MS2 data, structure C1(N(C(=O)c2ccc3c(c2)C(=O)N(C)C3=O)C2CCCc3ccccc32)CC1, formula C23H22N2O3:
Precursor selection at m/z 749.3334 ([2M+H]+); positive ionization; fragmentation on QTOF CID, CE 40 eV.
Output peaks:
131.0859 999
188.0351 562
245.0930 649
